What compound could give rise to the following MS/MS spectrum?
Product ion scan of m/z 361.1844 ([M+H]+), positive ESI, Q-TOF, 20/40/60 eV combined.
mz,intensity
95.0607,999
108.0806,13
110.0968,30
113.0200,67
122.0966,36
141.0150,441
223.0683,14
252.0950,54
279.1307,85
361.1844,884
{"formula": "C19H22F2N4O", "smiles": "Cn1ccnc1CN(C(=O)c1ccc(F)cc1F)C1CC12CCNCC2"}
